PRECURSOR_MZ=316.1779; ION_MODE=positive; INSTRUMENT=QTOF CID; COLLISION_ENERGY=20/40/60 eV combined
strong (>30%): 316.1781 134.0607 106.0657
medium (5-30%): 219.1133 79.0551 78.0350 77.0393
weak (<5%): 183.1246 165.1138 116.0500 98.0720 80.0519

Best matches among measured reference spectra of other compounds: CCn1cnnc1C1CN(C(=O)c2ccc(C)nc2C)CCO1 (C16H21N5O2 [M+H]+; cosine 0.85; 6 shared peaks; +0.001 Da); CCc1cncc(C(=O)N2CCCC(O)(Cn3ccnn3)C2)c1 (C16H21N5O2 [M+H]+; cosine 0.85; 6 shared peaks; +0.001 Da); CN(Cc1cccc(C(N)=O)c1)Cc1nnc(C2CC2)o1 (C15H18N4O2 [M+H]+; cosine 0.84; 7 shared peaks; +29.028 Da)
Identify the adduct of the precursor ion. [M+H]+
Elemental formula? C16H21N5O2
Determine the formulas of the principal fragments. 219.1133 C12H15N2O2+, 134.0607 C8H8NO+, 116.0500 C8H6N+, 106.0657 C7H8N+, 78.0350 C5H4N+, 77.0393 C6H5+
What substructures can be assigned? amide; pyridine; morpholine
Q: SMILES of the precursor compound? CCc1cnccc1C(=O)N1CCOC(c2nncn2CC)C1
